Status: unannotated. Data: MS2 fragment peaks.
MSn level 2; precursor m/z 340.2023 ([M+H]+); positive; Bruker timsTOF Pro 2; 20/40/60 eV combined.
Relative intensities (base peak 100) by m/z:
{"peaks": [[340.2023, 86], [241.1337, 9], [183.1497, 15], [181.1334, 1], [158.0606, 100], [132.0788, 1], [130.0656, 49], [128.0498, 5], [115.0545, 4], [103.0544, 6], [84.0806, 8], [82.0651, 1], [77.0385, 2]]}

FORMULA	C20H25N3O2
SMILES	c1c(CN2CCCC(N3CCCCC3=O)C2)c(=O)[nH]c2ccccc12
